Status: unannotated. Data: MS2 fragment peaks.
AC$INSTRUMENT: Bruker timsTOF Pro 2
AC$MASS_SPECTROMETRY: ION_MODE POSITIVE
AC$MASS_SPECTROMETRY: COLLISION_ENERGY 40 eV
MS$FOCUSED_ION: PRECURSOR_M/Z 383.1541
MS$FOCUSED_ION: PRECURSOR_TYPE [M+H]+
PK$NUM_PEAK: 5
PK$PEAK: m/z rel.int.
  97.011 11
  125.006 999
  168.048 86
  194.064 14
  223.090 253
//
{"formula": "C20H22N4O2S", "groups": "amide; tertiary amine; benzene ring; piperazine; thiophene; pyrimidine", "smiles": "Cc1ccc(C(=O)N2CCN(Cc3nc4ccccc4c(=O)n3C)CC2)s1"}
